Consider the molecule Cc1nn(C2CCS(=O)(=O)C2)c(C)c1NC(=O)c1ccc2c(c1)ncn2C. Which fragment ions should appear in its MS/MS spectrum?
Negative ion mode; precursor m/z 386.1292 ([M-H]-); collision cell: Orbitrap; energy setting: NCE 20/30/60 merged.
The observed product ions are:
# dominant [over 30%]
268.120
# intermediate [5 to 30%]
136.051 171.043 386.130
# minor [up to 5%]
41.998 131.061 186.066
